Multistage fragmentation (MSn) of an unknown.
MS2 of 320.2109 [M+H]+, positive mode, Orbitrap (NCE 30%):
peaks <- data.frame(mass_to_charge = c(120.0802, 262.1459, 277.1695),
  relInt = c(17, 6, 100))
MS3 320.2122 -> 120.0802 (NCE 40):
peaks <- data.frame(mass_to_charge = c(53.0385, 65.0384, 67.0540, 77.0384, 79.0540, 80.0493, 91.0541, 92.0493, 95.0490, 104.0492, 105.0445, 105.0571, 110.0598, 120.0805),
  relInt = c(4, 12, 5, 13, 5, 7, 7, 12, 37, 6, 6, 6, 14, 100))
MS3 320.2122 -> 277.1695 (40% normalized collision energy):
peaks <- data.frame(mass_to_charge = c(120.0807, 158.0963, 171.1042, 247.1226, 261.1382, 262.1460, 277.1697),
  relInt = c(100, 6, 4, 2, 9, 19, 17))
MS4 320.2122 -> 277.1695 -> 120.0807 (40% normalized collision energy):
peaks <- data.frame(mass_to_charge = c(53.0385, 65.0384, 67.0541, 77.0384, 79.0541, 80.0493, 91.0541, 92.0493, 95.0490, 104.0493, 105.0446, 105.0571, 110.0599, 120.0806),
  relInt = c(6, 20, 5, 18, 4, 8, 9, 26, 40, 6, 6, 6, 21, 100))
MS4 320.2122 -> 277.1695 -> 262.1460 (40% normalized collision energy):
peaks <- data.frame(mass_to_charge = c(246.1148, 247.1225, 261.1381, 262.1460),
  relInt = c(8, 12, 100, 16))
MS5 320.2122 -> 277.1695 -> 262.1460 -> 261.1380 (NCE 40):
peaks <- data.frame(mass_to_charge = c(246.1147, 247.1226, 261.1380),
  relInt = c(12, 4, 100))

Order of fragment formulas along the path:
C21H26N3+ -(C13H16N2)-> C8H10N+
C21H26N3+ -(C2H5N)-> C19H21N2+ -(C11H11N)-> C8H10N+
C21H26N3+ -(C2H5N)-> C19H21N2+ -(CH3)-> C18H18N2+ -(H)-> C18H17N2+
Formula: C21H25N3. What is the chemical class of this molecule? Organoheterocyclic compounds > Indoles and derivatives > N-alkylindoles. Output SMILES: Cc1ccc2c(c1)c1c(n2CCc2ccc(C)nc2)CCN(C)C1. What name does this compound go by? Dimebolin.
